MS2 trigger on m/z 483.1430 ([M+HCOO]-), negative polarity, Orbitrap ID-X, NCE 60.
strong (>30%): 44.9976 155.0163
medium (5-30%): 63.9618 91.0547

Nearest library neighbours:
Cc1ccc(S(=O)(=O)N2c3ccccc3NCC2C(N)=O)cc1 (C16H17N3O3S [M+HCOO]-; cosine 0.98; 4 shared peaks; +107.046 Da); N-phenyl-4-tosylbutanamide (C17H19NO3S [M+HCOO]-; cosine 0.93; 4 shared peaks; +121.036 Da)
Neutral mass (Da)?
438.1445
Neutral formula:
C22H27ClO7
Any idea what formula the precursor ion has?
C23H28ClO9-
Which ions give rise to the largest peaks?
91.0547 C7H7-
RDBE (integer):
9
SMILES:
CCOc1ccc(Cc2cc(C3(OC)OC(CO)C(O)C(O)C3O)ccc2Cl)cc1
